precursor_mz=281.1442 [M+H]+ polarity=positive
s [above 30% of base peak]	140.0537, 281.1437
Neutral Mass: 280.1358
Candidate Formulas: C12H25ClN2OS (-2.5 ppm), C13H20N4OS (+4.1 ppm), C10H18F2N4O3 (+7.9 ppm); 19 CHNOPSFCl formulas within 10 ppm
Formula: C13H20N4OS
Fragments: 140.0537 C7H10NS+
Groups: thiazole
Smiles: CC(C)Cc1nnc(NCc2csc(C(C)C)n2)o1
Instrument: Bruker timsTOF Pro 2
Collision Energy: 20 eV
